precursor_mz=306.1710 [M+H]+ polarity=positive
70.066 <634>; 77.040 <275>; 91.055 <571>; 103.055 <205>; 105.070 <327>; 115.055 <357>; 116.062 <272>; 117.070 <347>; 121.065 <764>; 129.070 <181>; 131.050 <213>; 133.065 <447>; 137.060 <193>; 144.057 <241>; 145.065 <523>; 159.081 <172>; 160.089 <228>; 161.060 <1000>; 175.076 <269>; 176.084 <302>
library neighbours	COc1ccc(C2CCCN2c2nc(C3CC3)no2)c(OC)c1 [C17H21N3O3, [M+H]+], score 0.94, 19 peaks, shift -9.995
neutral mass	305.1627
formula	C17H23NO4
smiles	COc1ccc(C2CCCN2C(=O)C2CCOC2)c(OC)c1
instrument	Bruker timsTOF Pro 2
collision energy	60 eV
ccs	168.9
